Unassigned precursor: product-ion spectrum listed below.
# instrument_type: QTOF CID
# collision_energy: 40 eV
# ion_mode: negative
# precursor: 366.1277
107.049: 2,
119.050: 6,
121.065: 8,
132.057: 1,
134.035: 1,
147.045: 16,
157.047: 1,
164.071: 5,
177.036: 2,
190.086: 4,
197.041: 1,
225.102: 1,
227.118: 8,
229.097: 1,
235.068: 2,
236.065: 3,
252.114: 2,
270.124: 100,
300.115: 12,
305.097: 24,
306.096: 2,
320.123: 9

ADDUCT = [M+HCOO]-
FORMULA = C16H17F2N3O2
SMILES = CC(NC(=O)CCc1cccc(OC(F)F)c1)c1cnccn1
